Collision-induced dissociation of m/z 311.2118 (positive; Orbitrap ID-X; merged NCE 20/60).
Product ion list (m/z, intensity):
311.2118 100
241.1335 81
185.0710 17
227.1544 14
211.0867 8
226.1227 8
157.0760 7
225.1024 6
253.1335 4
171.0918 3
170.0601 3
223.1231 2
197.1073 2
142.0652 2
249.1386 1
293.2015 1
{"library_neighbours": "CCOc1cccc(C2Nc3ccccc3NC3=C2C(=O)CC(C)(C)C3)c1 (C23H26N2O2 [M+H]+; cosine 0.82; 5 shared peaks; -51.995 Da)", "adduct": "[M+H]+", "neutral_mass": "310.2045", "formula": "C20H26N2O", "rdbe": "9", "class": "Quinolines and derivatives / Benzoquinolines", "smiles": "CCCCCNc1c2c(nc3ccccc13)CC(C)(C)CC2=O"}
